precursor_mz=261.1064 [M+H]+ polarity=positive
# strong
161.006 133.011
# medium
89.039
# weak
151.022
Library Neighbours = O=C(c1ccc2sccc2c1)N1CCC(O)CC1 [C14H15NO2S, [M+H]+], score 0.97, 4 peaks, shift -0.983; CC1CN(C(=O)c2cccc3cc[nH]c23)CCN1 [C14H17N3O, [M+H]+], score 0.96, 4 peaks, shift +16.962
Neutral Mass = 260.0983
Candidate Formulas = C14H16N2OS (+3.0 ppm), C13H21ClOS (-4.0 ppm), C9H16F4N2S (+8.0 ppm); 25 CHNOPSFCl formulas within 10 ppm
Formula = C14H16N2OS
Fragments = 161.006 C9H5OS+; 133.011 C8H5S+
Smiles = NC1CCN(C(=O)c2ccc3sccc3c2)CC1
Instrument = Bruker timsTOF Pro 2
Collision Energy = 40 eV
Ccs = 160.1
